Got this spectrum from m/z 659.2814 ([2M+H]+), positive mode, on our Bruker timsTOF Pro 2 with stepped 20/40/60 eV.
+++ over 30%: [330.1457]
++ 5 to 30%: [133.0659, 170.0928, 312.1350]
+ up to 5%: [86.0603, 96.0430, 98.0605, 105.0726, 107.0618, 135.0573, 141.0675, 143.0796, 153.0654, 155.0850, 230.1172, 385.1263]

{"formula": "C17H19N3O4", "smiles": "O=C(Cc1ccc2c(c1)COC2)NC1COCC1Oc1cn[nH]c1"}
